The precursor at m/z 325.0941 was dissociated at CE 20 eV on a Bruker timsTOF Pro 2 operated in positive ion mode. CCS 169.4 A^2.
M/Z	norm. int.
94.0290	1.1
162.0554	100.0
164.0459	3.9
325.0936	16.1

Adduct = [M+H]+
Formula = C16H12N4O4
Fragments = 164.0459 C7H6N3O2+; 162.0554 C9H8NO2+
Groups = pyridine, furan
Smiles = Cc1oc(-c2ccco2)nc1Cn1c(-c2ccccn2)noc1=O
